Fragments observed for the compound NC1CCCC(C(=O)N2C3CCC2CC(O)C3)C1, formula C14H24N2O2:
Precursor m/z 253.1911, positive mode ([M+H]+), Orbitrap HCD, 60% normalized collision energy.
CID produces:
Faint: m/z 109.064 [C7H9O+], 111.080 [C7H11O+], 236.164 [C14H22NO2+]
Moderate: m/z 55.054 [C4H7+], 56.049 [C3H6N+], 67.054 [C5H7+], 81.070 [C6H9+], 83.085 [C6H11+], 84.080 [C5H10N+], 91.054 [C7H7+], 95.049 [C6H7O+], 98.096 [C6H12N+], 108.080 [C7H10N+], 126.091 [C7H12NO+]
Intense: m/z 93.070 [C7H9+], 128.107 [C7H14NO+]
